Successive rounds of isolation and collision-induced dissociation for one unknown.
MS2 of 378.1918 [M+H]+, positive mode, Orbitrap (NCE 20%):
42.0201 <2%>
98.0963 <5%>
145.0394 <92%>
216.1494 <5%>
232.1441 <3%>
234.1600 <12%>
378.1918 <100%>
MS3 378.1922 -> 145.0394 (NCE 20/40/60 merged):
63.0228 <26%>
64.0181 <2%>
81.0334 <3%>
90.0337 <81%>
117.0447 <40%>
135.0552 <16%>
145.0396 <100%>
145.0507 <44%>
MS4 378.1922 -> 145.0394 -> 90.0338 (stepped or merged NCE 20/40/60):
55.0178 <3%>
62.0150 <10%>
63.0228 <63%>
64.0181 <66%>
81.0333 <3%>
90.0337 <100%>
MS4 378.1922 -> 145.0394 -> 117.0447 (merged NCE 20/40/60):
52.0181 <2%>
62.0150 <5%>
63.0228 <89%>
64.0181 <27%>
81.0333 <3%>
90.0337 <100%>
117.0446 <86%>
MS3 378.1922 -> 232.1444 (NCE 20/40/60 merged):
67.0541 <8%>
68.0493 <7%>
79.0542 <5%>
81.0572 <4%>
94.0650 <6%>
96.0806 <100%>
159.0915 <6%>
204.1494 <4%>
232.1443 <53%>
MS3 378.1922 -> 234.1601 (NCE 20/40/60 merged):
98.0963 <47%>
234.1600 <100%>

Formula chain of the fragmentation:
C21H24N5O2+ -(C13H19N3O)-> C8H5N2O+ -(C2HNO)-> C6H4N+
C21H24N5O2+ -(C13H19N3O)-> C8H5N2O+ -(CO)-> C7H5N2+
C21H24N5O2+ -(C8H6N2O)-> C13H18N3O+
C21H24N5O2+ -(C8H4N2O)-> C13H20N3O+
Question: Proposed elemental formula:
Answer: C21H23N5O2
Question: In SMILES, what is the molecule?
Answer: O=C(c1ccc2nc[nH]c2c1)N1CCC(Cn2nc3c(cc2=O)CCC3)CC1
